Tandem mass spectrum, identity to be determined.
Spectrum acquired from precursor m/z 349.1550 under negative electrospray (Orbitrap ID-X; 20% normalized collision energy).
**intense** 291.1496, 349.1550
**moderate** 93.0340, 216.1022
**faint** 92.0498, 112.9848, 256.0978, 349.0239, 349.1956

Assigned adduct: [M-H]-. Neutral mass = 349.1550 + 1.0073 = 350.1623 Da.
At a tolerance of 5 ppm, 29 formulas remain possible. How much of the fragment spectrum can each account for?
C16H23ClN6O +0.3 ppm, 97%
C15H23N6O2P +0.8 ppm, 97%
C11H20F2N8O3 -1.0 ppm, 99%
C21H22N2O3 -2.2 ppm, 99%
C12H24FN6O3P -2.5 ppm, 99%
Rather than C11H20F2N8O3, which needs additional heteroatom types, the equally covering C21H22N2O3 is selected (-2.2 ppm, RDBE 12).
Fragments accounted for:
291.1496 C19H19N2O-, loss of C2H2O2
93.0340 C6H5O-, loss of C15H16N2O2
The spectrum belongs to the C21H22N2O3 compound O=C(COc1ccccc1)Nc1ccc2c(c1)N(C(=O)C1CC1)CCC2.
